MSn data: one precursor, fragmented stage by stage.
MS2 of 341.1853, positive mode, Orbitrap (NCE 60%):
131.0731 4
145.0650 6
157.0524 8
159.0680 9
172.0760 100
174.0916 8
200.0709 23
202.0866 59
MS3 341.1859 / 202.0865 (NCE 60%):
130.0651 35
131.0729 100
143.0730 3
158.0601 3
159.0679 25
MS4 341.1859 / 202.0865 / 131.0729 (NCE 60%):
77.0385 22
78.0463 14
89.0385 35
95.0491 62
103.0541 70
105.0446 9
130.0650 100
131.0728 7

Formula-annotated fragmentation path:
C20H25N2O3+, minus C8H13NO gives C12H12NO2+, minus C3H3O2 gives C9H9N+
ADDUCT: [M+H]+
FORMULA: C20H24N2O3
SMILES: COc1ccc2nc(C)c(C(=O)N3CCOCC4(CCC4)C3)cc2c1
